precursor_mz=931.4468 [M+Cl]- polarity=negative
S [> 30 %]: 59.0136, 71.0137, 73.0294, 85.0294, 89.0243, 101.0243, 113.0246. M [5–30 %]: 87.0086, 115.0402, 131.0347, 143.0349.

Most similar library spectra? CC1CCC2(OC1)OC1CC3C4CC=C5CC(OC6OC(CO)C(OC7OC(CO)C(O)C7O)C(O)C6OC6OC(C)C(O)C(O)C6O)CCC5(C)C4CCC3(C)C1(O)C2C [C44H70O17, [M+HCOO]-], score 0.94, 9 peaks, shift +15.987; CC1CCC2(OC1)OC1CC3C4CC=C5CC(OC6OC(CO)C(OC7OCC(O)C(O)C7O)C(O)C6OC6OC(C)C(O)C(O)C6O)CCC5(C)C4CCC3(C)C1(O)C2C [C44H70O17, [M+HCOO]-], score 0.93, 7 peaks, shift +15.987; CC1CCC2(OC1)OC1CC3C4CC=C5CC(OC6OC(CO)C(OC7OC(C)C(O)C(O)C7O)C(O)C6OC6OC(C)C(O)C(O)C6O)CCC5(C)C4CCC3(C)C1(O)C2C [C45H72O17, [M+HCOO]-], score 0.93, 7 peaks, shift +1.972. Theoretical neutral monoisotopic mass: 896.4770. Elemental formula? C46H72O17. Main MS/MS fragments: 115.0402 C5H7O3-; 113.0246 C5H5O3-; 101.0243 C4H5O3-; 89.0243 C3H5O3-; 85.0294 C4H5O2-; 73.0294 C3H5O2-; 71.0137 C3H3O2-; 59.0136 C2H3O2-. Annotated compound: ophiopojaponin C. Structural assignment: CC(=O)OC1CC2=CCC3C4CC5OC6(CCC(C)CO6)C(C)C5C4(C)CCC3C2(C)C(OC2OC(C)C(O)C(OC3OCC(O)C(O)C3O)C2OC2OC(C)C(O)C(O)C2O)C1. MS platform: Orbitrap ID-X. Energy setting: NCE 60.
